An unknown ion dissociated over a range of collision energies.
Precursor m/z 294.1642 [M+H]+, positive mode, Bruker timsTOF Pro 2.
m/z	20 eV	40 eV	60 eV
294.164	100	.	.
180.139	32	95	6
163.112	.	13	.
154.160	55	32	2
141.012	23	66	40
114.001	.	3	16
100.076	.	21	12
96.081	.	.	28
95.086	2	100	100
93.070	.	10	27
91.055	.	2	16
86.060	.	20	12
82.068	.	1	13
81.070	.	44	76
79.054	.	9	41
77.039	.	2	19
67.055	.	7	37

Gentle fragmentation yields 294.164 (C15H24N3OS+) as the main ion, while stronger fragmentation makes 95.086 (C7H11+) the main ion.
Which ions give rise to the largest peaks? 180.139 C11H18NO+; 163.112 C11H15O+; 154.160 C10H20N+; 141.012 C5H5N2OS+; 100.076 C5H10NO+; 96.081 C6H10N+; 95.086 C7H11+; 93.070 C7H9+
Neutral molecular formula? C15H23N3OS
SMILES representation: Cc1csc(NC(=O)N2CCCC3(CCCCC3)C2)n1
Library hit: N-(4-methyl-1,3-thiazol-2-yl)-2-azaspiro[5.5]undecane-2-carboxamide
